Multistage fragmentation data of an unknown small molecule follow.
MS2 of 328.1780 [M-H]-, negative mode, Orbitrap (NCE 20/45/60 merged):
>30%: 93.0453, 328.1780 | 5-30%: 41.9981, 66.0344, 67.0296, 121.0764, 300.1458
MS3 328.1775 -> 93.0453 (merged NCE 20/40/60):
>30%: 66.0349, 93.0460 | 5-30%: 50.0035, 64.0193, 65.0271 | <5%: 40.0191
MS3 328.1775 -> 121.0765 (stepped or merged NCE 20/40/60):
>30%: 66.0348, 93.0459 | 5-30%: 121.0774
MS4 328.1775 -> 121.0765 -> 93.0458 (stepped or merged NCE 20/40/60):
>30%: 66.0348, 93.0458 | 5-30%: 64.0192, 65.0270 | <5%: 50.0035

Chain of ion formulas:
C17H22N5O2- -(C12H17N3O2)-> C5H5N2-
C17H22N5O2- -(C10H13N3O2)-> C7H9N2- -(C2H4)-> C5H5N2-
1. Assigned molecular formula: C17H23N5O2
2. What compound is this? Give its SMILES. O=C(NC1CC(Cn2cccn2)CC1O)c1[nH]ncc1C1CCC1
